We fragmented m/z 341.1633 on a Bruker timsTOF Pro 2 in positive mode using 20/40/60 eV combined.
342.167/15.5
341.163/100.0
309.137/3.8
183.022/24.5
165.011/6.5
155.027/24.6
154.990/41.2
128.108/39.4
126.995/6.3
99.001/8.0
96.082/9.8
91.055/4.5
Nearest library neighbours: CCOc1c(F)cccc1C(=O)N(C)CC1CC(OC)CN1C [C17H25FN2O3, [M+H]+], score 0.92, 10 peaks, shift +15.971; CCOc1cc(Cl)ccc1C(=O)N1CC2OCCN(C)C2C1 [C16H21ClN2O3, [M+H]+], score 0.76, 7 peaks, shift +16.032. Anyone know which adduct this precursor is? [M+H]+. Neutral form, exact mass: 340.1554. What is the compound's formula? C17H25ClN2O3. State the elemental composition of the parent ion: C17H26ClN2O3+. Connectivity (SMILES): CCOc1cc(Cl)ccc1C(=O)N(C)CC1CC(OC)CN1C.
